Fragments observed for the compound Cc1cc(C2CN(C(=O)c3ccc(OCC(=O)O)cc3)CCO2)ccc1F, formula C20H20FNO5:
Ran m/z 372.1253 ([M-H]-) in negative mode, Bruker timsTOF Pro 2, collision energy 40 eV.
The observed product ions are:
# +++ [>30%]
314.1198 [C18H17FNO3-]
# ++ [5-30%]
164.0874 [C10H11FN-]
# + [<5%]
93.0347 [C6H5O-]
CCS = 186.9
